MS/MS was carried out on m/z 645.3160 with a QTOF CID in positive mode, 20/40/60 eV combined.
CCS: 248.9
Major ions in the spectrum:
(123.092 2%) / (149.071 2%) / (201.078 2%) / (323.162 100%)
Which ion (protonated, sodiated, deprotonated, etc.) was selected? [2M+H]+
Provide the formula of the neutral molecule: C17H18N6O
Best-matching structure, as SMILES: Cn1cnnc1-c1cccc(NC(=O)c2cnn3c2CCCC3)c1
Identify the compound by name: N-[3-(4-methyl-4H-1,2,4-triazol-3-yl)phenyl]-4H,5H,6H,7H-pyrazolo[1,5-a]pyridine-3-carboxamide
